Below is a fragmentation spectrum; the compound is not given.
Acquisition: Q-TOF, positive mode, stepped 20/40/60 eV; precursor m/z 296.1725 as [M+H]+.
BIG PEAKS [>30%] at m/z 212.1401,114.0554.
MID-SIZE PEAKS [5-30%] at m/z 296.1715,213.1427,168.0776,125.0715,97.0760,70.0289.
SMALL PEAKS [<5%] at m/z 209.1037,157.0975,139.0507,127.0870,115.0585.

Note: [M+H]+ assumed; M = 296.1725 - 1.0073 = 295.1652 Da.
Exam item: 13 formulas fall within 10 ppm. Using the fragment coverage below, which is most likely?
C10H22FN5O4 -1.2 ppm, 85%
C13H21N5O3 +2.7 ppm, 92%
C8H22ClN9O +5.6 ppm, 89%
C8H19F2N9O -9.6 ppm, 90%
Candidate C13H21N5O3 preferred (+2.7 ppm, RDBE 6); candidates such as C8H19F2N9O achieve the same coverage only with more heteroatom kinds.
My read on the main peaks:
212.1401 C10H18N3O2+, loss of C3H4N2O
168.0776 C7H10N3O2+, loss of C6H12N2O
127.0870 C6H11N2O+, loss of C7H11N3O2
125.0715 C6H9N2O+, loss of C7H13N3O2
114.0554 C5H8NO2+, loss of C8H14N4O
97.0760 C5H9N2+, loss of C8H13N3O3
70.0289 C3H4NO+, loss of C10H18N4O2
Fragment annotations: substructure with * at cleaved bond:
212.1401 *CN1CCN(C(=O)N2CCOCC2)CC1
127.0870 *CN1CCN(C(*)=O)CC1
125.0715 *CN1CCN(C(*)=O)CC1
114.0554 *C(=O)N1CCOCC1
ID: Cc1noc(CN2CCN(C(=O)N3CCOCC3)CC2)n1  FORMULA: C13H21N5O3
